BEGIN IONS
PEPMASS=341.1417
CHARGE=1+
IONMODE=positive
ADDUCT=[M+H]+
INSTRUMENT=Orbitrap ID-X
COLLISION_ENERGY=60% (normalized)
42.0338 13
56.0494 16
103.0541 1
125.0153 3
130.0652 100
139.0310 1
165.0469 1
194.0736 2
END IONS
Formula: C20H21ClN2O
Smiles: OC1(c2ccc(Cl)cc2)CCN(Cc2c[nH]c3ccccc23)CC1
